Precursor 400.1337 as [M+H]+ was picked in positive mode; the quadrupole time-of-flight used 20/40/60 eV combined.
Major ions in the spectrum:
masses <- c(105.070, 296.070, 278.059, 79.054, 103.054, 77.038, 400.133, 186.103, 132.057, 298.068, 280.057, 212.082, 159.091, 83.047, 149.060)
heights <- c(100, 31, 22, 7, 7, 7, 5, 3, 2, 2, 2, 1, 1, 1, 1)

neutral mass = 399.1253
precursor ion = C20H22N3O4S+
diagnostic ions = 77.038 = phenyl
formula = C20H21N3O4S
smiles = Cc1cc(S(=O)(=O)Nc2ccn(C(C)c3ccccc3)n2)cc(C(=O)O)c1C
